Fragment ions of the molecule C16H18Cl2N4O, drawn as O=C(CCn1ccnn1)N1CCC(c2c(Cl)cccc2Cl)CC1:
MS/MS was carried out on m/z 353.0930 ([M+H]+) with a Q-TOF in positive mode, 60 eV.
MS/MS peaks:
Intense, > 30 % | 143.086, 158.977
Moderate, 5–30 % | 115.055, 128.063, 141.071, 142.079, 149.016, 150.024, 163.032, 177.047, 178.055, 184.992
CCS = 184.6
